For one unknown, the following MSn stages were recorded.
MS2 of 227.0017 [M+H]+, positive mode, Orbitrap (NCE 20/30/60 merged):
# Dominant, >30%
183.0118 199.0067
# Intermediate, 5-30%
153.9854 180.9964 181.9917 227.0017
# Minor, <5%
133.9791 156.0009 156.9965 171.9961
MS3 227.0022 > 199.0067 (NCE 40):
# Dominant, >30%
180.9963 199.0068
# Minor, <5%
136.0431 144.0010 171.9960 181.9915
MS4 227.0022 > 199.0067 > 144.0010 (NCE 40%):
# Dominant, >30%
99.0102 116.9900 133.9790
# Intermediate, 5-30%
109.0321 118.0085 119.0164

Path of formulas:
C9H5ClFN2O2+ -(CO)-> C8H5ClFN2O+ -(C2HNO)-> C6H4ClFN+
Which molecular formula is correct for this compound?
C9H4ClFN2O2
Can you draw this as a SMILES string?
c1c(F)c(Cl)cc2cnc(C(=O)O)nc12
